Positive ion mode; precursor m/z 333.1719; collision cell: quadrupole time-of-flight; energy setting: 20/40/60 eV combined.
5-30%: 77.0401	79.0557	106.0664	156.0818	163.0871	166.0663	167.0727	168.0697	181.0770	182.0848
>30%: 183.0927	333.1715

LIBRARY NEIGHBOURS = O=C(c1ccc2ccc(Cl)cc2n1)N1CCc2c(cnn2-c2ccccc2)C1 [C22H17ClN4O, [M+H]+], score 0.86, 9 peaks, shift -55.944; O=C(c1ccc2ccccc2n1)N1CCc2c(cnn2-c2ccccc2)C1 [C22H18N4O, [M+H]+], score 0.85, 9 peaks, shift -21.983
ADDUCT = [M+H]+
CANDIDATE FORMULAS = C17H21FN4O2 (-0.7 ppm), C20H20N4O (+2.7 ppm), C16H25FO6 (+3.3 ppm), C19H24O5 (+6.8 ppm); 42 CHNOPSFCl formulas within 10 ppm
FORMULA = C20H20N4O
DIAGNOSTIC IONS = 77.0401 = phenyl
SMILES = CCc1cccc(C(=O)N2CCc3c(cnn3-c3ccccc3)C2)n1
